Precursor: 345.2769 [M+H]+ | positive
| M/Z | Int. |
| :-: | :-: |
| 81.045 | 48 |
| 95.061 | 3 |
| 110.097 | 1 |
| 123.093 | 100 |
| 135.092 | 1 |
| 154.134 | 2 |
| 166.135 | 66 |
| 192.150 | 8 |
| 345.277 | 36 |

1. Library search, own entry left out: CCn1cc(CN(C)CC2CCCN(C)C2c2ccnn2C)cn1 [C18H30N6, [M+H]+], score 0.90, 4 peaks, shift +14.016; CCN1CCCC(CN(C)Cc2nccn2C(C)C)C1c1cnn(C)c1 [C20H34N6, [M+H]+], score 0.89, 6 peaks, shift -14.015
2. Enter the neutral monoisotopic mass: 344.2688
3. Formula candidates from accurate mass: C21H35F3 (+1.6 ppm), C19H32N6 (+2.3 ppm), C23H36O2 (-5.5 ppm); 8 CHNOPSFCl formulas within 10 ppm
4. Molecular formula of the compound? C19H32N6
5. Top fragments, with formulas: 166.135 C9H16N3+; 123.093 C7H11N2+; 81.045 C4H5N2+
6. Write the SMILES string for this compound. CC(C)n1ccnc1CN(C)CC1CCCN(C)C1c1cnn(C)c1
7. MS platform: Bruker timsTOF Pro 2
8. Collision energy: stepped 20/40/60 eV
9. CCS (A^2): 186.5
